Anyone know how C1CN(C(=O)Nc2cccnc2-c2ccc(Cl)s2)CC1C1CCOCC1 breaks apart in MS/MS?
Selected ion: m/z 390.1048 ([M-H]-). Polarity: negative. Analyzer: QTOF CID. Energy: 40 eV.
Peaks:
155.049	171
172.010	66	C9H4N2S-
173.018	271	C9H5N2S-
182.073	80	C11H8N3-
182.085	39
198.998	240	C10H3N2OS-
234.975	119	C10H4ClN2OS-
242.039	91	C12H8N3OS-
267.151	36
294.162	999
354.130	557	C19H20N3O2S-
390.106	67	C19H21ClN3O2S-
Collision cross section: 193.0
